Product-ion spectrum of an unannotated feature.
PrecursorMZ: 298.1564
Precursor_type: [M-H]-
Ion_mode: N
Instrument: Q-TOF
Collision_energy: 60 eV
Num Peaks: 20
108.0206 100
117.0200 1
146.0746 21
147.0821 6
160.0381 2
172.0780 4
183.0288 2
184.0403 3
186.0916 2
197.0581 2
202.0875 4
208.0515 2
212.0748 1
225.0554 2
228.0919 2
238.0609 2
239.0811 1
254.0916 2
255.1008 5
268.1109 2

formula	C17H21N3O2
name	2,2-dimethyl-N-[1-(propan-2-yl)-1H-pyrazol-4-yl]-2,3-dihydro-1-benzofuran-5-carboxamide
smiles	CC(C)n1cc(NC(=O)c2ccc3c(c2)CC(C)(C)O3)cn1
